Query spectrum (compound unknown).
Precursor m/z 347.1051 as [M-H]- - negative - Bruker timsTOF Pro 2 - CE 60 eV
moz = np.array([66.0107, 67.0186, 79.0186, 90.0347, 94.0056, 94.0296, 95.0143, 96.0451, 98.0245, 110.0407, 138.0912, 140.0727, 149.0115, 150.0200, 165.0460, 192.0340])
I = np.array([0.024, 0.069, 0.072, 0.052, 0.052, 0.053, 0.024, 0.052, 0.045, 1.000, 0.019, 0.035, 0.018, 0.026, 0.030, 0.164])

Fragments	192.0340 C9H5FN2O2-, 110.0407 C6H5FN-, 94.0296 C5H4NO-, 79.0186 C5H3O-, 67.0186 C4H3O-
Formula	C17H17FN2O5
Smiles	CC(C)N(CC(=O)Nc1ccc(F)cc1)C(=O)c1ccc(C(=O)O)o1
